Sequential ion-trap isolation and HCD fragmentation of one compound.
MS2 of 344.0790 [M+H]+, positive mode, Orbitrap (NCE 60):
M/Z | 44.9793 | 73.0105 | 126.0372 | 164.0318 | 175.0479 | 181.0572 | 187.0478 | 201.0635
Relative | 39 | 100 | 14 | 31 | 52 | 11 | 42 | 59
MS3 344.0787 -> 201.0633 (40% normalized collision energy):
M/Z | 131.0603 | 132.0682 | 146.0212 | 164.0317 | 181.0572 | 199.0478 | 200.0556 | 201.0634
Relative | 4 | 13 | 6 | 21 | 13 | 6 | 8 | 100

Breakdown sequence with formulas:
C13H13F3N5OS+ -(C4H5N3OS)-> C9H8F3N2+
Give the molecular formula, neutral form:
C13H12F3N5OS
Annotation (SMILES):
c1(C)nnsc1C(=O)NC1CN(c2cc(C(F)(F)F)ccn2)C1
